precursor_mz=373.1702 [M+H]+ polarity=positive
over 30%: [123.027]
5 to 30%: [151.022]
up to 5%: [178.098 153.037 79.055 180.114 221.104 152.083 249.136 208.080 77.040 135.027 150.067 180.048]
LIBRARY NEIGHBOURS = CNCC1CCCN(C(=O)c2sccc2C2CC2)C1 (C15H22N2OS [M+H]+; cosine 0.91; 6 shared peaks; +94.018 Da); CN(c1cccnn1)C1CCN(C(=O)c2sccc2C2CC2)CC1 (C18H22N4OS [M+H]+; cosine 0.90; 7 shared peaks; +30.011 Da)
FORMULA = C19H24N4O2S
FRAGMENTS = 178.098 C9H12N3O+, 153.037 C8H9OS+, 151.022 C8H7OS+, 123.027 C7H7S+
SMILES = CCOc1ccnc(N2CCCN(C(=O)c3sccc3C3CC3)CC2)n1
INSTRUMENT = Bruker timsTOF Pro 2
COLLISION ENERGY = 40 eV
CCS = 183.4
